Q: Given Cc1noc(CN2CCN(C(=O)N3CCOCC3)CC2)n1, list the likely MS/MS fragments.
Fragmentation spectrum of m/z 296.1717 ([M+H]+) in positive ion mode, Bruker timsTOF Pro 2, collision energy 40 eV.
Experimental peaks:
Big peaks (30-100%): 212.140 [C10H18N3O2+], 114.055 [C5H8NO2+], 70.029 [C3H4NO+]
Mid-size peaks (5-30%): 168.077 [C7H10N3O2+], 157.098 [C7H13N2O2+], 139.051 [C6H7N2O2+], 127.087 [C6H11N2O+], 125.071 [C6H9N2O+], 97.076 [C5H9N2+]
Small peaks (0-5%): 100.076 [C5H10NO+], 98.084 [C5H10N2+]
